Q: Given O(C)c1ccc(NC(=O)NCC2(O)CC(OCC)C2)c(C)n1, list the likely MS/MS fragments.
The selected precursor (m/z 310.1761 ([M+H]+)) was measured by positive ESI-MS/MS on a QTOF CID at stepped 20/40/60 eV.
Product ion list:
78.0344 (37, C5H4N+), 82.0656 (58, C5H8N+), 94.0530 (21, C5H6N2+), 105.0455 (89, C6H5N2+), 121.0406 (62, C6H5N2O+), 122.0482 (125, C6H6N2O+), 124.0641 (67, C6H8N2O+), 133.0406 (107, C7H5N2O+), 139.0878 (30, C7H11N2O+), 146.1186 (24, C7H16NO2+), 150.0435 (313, C7H6N2O2+), 165.0669 (999, C8H9N2O2+), 310.1768 (408, C15H24N3O4+)
CCS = 177.7
